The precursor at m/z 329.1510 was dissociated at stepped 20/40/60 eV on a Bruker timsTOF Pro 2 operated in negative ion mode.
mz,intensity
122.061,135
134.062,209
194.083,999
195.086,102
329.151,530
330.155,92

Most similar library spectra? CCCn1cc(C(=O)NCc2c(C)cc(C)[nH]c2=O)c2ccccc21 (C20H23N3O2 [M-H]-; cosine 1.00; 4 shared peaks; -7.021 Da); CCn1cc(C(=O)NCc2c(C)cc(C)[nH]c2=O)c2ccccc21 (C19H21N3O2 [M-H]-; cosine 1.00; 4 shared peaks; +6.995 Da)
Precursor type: [M-H]-
If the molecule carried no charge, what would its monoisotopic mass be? 330.1580
Identify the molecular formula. C18H22N2O4
Assigned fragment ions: 194.083 C10H12NO3-, 134.062 C8H8NO-, 122.061 C7H8NO-
Neutral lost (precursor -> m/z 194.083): C8H9NO
Connectivity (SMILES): COc1cccc(COCC(=O)NCc2c(C)cc(C)[nH]c2=O)c1
Identify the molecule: N-[(4,6-dimethyl-2-oxo-1,2-dihydropyridin-3-yl)methyl]-2-[(3-methoxyphenyl)methoxy]acetamide
